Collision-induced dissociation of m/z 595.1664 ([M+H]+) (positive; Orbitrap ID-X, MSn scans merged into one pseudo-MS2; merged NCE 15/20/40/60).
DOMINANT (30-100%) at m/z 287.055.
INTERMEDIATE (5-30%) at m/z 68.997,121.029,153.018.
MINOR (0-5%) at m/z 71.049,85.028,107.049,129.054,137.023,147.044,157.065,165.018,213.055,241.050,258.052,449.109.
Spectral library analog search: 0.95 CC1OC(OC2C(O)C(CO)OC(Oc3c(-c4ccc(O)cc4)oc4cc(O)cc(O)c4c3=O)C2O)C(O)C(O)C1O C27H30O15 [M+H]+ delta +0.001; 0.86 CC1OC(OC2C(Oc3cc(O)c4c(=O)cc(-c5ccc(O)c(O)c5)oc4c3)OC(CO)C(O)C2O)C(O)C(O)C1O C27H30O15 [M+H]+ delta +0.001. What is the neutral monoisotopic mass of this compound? 594.1585. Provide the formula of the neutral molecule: C27H30O15. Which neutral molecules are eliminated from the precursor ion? C6H10O4 (an anhydro-deoxyhexose) to 449.109. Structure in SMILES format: CC1OC(OC2C(Oc3cc(O)c4c(=O)c(O)c(-c5ccc(O)cc5)oc4c3)OC(CO)C(O)C2O)C(O)C(O)C1O. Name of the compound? kaempferol-7-O-hexosyl(1-2)deoxyhexoside. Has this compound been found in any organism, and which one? Camellia sinensis.
